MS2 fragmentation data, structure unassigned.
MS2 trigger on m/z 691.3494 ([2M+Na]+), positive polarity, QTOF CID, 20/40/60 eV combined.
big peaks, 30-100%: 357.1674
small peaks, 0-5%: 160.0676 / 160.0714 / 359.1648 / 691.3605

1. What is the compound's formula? C20H22N4O
2. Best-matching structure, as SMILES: Cc1nnc2n1CCN(Cc1ccc(OCc3ccccc3)cc1)C2
